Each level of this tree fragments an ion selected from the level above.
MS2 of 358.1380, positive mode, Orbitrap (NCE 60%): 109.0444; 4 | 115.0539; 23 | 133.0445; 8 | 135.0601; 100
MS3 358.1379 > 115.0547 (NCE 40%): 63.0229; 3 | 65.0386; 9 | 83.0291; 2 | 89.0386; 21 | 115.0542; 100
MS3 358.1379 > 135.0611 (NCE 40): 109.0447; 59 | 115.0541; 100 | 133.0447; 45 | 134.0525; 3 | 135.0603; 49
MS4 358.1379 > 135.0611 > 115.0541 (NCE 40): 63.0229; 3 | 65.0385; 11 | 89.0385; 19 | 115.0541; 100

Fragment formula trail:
C19H21FN3OS+ -(C10H14FN3OS)-> C9H7+
C19H21FN3OS+ -(C10H13N3OS)-> C9H8F+ -(FH)-> C9H7+
{"adduct": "[M+H]+", "formula": "C19H20FN3OS", "smiles": "O=C(N1CC2CN(c3nccs3)CC2C1)C1(c2ccc(F)cc2)CC1"}
